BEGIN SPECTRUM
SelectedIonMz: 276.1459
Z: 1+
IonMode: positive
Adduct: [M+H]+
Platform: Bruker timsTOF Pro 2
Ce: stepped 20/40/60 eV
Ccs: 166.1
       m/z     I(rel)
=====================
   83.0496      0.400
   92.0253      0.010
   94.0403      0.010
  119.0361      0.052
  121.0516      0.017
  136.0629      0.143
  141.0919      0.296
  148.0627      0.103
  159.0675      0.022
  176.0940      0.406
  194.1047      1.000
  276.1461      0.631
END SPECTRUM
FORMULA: C13H17N5O2
SMILES: CC1CC1C(=O)OCCCn1cnc2c(N)ncnc21
